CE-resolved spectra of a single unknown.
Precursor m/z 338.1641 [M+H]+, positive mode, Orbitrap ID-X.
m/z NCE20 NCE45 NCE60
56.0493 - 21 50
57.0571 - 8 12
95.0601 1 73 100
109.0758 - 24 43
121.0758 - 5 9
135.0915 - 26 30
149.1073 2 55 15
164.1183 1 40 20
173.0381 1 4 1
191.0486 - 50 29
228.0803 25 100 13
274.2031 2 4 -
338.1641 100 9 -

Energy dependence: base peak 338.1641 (C15H24N5O2S+) at low CE -> 95.0601 (C5H7N2+) at high CE.
{"fragments": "228.0803 C9H14N3O2S+; 164.1183 C9H14N3+; 149.1073 C9H13N2+; 135.0915 C8H11N2+; 109.0758 C6H9N2+; 95.0601 C5H7N2+; 57.0571 C3H7N+; 56.0493 C3H6N+", "formula": "C15H23N5O2S", "smiles": "CCn1cc(S(=O)(=O)N2CCCC(c3ccn(C)n3)C2)nc1C"}
